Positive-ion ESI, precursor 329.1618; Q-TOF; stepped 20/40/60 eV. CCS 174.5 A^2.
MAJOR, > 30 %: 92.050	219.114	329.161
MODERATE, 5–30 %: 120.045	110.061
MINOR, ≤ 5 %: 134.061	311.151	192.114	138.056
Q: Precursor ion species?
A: [M+H]+
Q: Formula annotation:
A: C17H20N4O3
Q: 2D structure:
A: Cc1cccnc1C(=O)N1CCOC(C)C1c1nc(C2CC2)no1
